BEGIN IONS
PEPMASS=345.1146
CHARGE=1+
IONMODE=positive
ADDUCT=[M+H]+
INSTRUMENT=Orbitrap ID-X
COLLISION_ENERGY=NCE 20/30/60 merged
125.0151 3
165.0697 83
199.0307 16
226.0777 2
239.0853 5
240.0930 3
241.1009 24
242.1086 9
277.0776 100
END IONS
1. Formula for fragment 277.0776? C19H14Cl+
2. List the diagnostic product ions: 125.0151 = chlorobenzyl
3. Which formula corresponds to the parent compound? C22H17ClN2
4. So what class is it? Benzenoids > Triphenyl compounds
5. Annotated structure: Clc1ccccc1C(c1ccccc1)(c1ccccc1)n1ccnc1
6. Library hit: clotrimazole
